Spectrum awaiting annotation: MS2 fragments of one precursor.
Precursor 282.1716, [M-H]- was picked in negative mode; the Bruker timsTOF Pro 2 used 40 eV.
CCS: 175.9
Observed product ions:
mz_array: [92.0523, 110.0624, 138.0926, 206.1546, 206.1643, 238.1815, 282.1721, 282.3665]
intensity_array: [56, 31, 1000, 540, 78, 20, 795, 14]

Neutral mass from [M-H]-: 282.1716 + 1.0073 = 283.1789 Da.
Taking C15H25NO4 from the 11 candidates at 10 ppm (+1.8 ppm error, RDBE 4).
The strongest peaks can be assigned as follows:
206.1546 C13H20NO-, loss of C2H4O3
138.0926 C8H12NO-, loss of C7H12O3
110.0624 C6H8NO-, loss of C9H16O3
92.0523 C6H6N-, loss of C9H18O4
The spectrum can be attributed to 1-[1-(2-methoxyethyl)cyclopentanecarbonyl]piperidine-4-carboxylic acid, C15H25NO4, COCCC1(C(=O)N2CCC(C(=O)O)CC2)CCCC1.
